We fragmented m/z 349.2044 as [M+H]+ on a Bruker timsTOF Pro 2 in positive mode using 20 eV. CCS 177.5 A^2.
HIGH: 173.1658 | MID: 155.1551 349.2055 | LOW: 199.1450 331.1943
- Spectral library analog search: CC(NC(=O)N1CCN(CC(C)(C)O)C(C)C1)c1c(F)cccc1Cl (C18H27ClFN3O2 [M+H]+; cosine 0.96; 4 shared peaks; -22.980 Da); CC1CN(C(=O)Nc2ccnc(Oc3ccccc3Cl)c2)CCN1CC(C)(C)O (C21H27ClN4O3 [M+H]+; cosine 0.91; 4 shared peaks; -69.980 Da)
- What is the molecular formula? C18H25FN4O2
- Deduce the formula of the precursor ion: C18H26FN4O2+
- Label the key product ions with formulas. 173.1658 C9H21N2O+; 155.1551 C9H19N2+
- Anyone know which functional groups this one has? alcohol; tertiary amine; nitrile; urea; benzene ring; piperazine; aryl fluoride
- Annotated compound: N-[(5-cyano-2-fluorophenyl)methyl]-4-(2-hydroxy-2-methylpropyl)-2-methylpiperazine-1-carboxamide
- Proposed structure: CC1CN(CC(C)(C)O)CCN1C(=O)NCc1cc(C#N)ccc1F
